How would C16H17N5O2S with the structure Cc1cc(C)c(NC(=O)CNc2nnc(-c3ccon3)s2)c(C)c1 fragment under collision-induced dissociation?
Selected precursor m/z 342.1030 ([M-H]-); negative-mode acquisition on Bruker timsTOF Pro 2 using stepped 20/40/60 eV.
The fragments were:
strong (>30%): 68.015 [C3H2NO-] 216.115 241.110 266.105 299.085 342.104 [C16H16N5O2S-]
medium (5-30%): 134.097 [C9H12N-] 159.093 [C10H11N2-] 240.102 256.119 268.121 273.082 [C13H13N4OS-]
weak (<5%): 125.990 214.098 291.092 308.116
CCS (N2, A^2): 187.4
